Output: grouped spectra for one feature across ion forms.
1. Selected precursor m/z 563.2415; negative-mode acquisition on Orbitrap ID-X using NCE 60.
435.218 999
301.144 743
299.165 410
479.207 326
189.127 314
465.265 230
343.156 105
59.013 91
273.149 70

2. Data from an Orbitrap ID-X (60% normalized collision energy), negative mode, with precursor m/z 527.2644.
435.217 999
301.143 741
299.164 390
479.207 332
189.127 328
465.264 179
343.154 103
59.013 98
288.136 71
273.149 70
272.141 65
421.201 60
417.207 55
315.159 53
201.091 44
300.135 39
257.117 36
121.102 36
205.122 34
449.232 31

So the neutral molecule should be 528.2721 from 563.2415 as [M+Cl]-; 528.2717 from 527.2644 as [M-H]-.
Anyone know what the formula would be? C30H40O8
Which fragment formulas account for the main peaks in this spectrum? from the [M+Cl]- precursor, 479.207 C28H31O7-, 435.218 C27H31O5-, 301.144 C18H21O4-, 299.165 C19H23O3-, 189.127 C13H17O-
Class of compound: Steroids and steroid derivatives
Proposed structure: CC(CC(=O)CC(C)C1CC(=O)C2(C)C3=C(C(=O)C(O)C12C)C1(C)CCC(=O)C(C)(C)C1CC3=O)C(=O)O
Library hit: Deacetyl ganoderic acid F
